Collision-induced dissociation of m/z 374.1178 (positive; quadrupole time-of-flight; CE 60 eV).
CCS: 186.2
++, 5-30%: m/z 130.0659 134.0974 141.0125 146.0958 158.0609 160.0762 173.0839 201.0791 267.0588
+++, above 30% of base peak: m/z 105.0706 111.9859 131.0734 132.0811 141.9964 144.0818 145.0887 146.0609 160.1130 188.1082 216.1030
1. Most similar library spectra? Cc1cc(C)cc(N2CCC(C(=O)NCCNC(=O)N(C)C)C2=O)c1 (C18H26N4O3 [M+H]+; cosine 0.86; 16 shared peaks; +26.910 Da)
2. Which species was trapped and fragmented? [M+H]+
3. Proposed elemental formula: C18H19N3O4S
4. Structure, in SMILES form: Cc1ccc(N2CCC(C(=O)NCc3nc(C(=O)O)cs3)C2=O)cc1C
5. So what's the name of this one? 2-({[1-(3,4-dimethylphenyl)-2-oxopyrrolidin-3-yl]formamido}methyl)-1,3-thiazole-4-carboxylic acid
